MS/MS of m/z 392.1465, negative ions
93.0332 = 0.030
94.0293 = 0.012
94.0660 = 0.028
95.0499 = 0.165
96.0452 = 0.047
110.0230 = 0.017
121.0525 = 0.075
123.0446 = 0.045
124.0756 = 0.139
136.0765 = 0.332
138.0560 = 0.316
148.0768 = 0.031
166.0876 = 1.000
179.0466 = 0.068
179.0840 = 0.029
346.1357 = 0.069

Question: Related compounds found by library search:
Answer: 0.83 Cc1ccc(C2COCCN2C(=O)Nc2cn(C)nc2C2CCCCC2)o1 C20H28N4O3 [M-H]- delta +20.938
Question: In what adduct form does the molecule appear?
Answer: [M+HCOO]-
Question: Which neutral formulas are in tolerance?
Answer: C17H21N3O5 (+0.5 ppm), C23H19F2N (-0.7 ppm), C15H26NO6P (-4.3 ppm); 61 CHNOPSFCl formulas within 10 ppm
Question: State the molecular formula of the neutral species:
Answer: C17H21N3O5
Question: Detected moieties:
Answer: amide; urea; morpholine; furan
Question: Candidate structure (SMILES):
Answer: Cc1ccc(C2COCCN2C(=O)NCCNC(=O)c2ccco2)o1
Question: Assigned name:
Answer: N-{2-[(furan-2-yl)formamido]ethyl}-3-(5-methylfuran-2-yl)morpholine-4-carboxamide
Question: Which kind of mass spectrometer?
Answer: Bruker timsTOF Pro 2
Question: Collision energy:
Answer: 40 eV
Question: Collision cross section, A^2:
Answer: 191.2
